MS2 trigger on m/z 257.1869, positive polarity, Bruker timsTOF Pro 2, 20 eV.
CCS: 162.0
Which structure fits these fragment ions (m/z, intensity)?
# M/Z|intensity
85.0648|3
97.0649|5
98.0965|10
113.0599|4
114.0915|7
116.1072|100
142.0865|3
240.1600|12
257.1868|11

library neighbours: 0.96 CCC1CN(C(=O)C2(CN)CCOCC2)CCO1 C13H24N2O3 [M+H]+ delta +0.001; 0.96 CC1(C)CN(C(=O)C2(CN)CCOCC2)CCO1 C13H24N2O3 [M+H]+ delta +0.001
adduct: [M+H]+
candidate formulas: C13H24N2O3 (+3.6 ppm), C11H21FN6 (-6.0 ppm), C13H24F4 (-7.0 ppm)
formula: C13H24N2O3
fragments: 240.1600 C13H22NO3+, 116.1072 C6H14NO+, 114.0915 C6H12NO+, 113.0599 C6H9O2+, 98.0965 C6H12N+, 97.0649 C6H9O+
groups: amide, primary amine, morpholine
smiles: CC1CN(C(=O)C2(CN)CCOCC2)CC(C)O1
